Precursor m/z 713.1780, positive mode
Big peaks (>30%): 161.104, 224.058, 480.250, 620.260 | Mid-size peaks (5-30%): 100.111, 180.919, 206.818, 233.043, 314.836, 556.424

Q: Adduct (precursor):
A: [2M+Na]+
Q: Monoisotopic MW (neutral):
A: 345.0959
Q: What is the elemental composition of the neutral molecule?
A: C14H17F2N3O3S
Q: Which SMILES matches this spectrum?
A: Cc1nn(C(C)C)c(C)c1S(=O)(=O)Nc1c(O)cc(F)cc1F
Q: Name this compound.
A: N-(2,4-difluoro-6-hydroxyphenyl)-3,5-dimethyl-1-(propan-2-yl)-1H-pyrazole-4-sulfonamide
Q: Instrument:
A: Bruker timsTOF Pro 2
Q: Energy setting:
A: 60 eV
Q: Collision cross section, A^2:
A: 255.4
